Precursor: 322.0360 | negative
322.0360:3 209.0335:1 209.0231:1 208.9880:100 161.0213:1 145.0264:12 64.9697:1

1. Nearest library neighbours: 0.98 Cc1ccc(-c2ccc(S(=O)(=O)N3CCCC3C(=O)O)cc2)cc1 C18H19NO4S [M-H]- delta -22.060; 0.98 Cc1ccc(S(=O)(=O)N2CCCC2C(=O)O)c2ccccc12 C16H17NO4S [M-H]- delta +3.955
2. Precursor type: [M-H]-
3. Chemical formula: C12H12F3NO4S
4. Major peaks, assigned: 145.0264 C7H4F3-
5. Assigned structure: O=C(O)C1CCCN1S(=O)(=O)c1cccc(C(F)(F)F)c1
6. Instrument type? Orbitrap ID-X
7. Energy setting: NCE 30
